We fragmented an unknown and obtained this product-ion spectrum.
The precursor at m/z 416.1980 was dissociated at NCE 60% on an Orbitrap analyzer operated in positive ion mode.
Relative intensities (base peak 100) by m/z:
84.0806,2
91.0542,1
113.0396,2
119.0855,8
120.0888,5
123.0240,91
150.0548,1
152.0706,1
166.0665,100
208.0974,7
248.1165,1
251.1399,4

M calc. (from [M+H]+): 416.1980 - 1.0073 = 415.1907 Da
Mass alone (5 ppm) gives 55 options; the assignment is C22H26FN3O4, error 0.0 ppm, RDBE 11.
Assign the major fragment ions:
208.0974 C11H14NO3+, loss of C11H13FN2O
166.0665 C9H9FNO+, loss of C13H18N2O3
123.0240 C7H4FO+, loss of C15H23N3O3
Rough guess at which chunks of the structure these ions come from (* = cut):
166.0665 *CCNC(=O)c1ccc(F)cc1
123.0240 *C(=O)c1ccc(F)cc1
Our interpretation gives Flesinoxan (C22H26FN3O4): O=C(NCCN1CCN(c2cccc3c2OCC(CO)O3)CC1)c1ccc(F)cc1
Which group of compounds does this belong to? Diazinanes / Piperazines
